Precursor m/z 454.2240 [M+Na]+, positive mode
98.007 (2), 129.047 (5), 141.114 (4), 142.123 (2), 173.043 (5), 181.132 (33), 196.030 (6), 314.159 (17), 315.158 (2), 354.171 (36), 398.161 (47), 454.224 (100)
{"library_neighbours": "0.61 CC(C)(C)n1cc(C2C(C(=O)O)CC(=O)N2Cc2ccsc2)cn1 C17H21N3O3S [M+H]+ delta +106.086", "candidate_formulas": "C19H31F2N5O4 (+0.9 ppm), C19H39F2NO3S2 (+1.9 ppm), C23H39Cl2NO2 (-2.3 ppm), C16H39Cl2N7S (-3.9 ppm), C17H39ClN3O5P (+7.4 ppm); 85 CHNOPSFCl formulas within 10 ppm", "formula": "C19H31F2N5O4", "precursor_ion": "C19H31F2N5NaO4+", "smiles": "COCC1(CNC(=O)Nc2cn(C)nc2C(F)F)CCN(C(=O)OC(C)(C)C)CC1", "instrument": "Bruker timsTOF Pro 2", "collision_energy": "20/40/60 eV combined", "ccs": "203.4"}
